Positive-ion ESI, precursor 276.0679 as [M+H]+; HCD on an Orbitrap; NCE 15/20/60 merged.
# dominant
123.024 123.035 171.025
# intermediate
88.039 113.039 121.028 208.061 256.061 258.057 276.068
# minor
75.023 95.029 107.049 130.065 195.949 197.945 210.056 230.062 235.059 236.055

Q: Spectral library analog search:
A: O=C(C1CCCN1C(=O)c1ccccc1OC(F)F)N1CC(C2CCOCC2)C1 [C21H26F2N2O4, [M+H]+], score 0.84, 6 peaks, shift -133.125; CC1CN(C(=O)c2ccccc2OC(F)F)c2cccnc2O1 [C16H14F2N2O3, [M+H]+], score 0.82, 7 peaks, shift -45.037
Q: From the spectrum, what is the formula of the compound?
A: C11H11F2NO5
Q: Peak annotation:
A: 258.057 C11H10F2NO4+, 256.061 C11H11FNO5+, 230.062 C10H10F2NO3+, 208.061 C10H10NO4+, 171.025 C8H5F2O2+, 123.024 C7H4FO+, 121.028 C7H5O2+, 88.039 C3H6NO2+
Q: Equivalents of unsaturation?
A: 6
Q: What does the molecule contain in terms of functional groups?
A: carboxylic acid; amide; alcohol; benzene ring
Q: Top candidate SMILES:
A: c1cccc(OC(F)F)c1C(=O)NC(CO)C(=O)O
